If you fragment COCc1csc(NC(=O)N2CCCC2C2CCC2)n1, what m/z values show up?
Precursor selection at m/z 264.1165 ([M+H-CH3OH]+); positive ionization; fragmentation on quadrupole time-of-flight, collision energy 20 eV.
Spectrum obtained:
264.118	5
152.108	100
134.098	5
124.112	7
109.102	16
67.055	5
